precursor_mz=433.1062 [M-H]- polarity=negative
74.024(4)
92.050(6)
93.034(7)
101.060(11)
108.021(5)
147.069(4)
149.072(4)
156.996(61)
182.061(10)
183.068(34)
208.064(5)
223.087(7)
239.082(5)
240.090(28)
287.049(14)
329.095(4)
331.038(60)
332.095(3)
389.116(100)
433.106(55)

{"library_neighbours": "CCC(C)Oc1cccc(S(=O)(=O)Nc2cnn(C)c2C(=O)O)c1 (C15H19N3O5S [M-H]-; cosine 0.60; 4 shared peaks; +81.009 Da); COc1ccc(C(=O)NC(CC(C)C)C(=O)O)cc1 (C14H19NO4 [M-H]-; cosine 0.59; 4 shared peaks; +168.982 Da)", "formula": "C20H22N2O7S", "class": "Benzene and substituted derivatives / Benzoic acids and derivatives", "smiles": "CC(C)(C)C(=O)Oc1ccc(S(=O)(=O)Nc2ccccc2C(=O)NCC(=O)O)cc1", "name": "Sivelestat", "instrument": "Orbitrap ID-X", "collision_energy": "stepped or merged NCE 20/30/60"}
